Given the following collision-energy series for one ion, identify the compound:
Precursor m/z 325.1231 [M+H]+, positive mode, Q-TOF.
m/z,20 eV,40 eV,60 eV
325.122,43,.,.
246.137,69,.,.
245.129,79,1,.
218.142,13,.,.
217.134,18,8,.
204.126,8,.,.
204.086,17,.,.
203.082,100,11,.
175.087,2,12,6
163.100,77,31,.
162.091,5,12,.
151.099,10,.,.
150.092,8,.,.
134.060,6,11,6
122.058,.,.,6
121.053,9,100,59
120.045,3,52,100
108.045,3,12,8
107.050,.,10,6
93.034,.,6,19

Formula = C15H20N2O4S
Smiles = CCCOc1ccc(N(Cc2cc(C)no2)S(C)(=O)=O)cc1
